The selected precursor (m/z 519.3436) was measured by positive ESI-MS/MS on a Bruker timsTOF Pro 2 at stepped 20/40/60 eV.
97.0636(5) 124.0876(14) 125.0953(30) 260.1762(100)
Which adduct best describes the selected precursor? [2M+H]+
From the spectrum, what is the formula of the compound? C15H21N3O
Molecular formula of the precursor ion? C30H43N6O2+
Major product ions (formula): 260.1762 C15H22N3O+, 124.0876 C6H10N3+
Which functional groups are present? benzene ring
Putative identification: 4-ethyl-3-[(2-ethyl-5-methylphenoxy)methyl]-5-methyl-4H-1,2,4-triazole
SMILES: CCc1ccc(C)cc1OCc1nnc(C)n1CC
